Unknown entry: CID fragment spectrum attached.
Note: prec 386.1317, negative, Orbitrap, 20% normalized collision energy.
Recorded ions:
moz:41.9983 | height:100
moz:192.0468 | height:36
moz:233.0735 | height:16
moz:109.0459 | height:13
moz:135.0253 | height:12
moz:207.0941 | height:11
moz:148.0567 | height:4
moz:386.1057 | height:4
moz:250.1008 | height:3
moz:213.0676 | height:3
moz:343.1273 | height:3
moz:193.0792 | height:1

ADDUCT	[M-H]-
FORMULA	C20H19F2N3O3
NAME	2-(3-fluorophenyl)-N-{2-[2-(2-fluorophenyl)-3-oxopiperazin-1-yl]-2-oxoethyl}acetamide
SMILES	C1(c2ccccc2F)C(=O)NCCN1C(=O)CNC(=O)Cc1cccc(F)c1
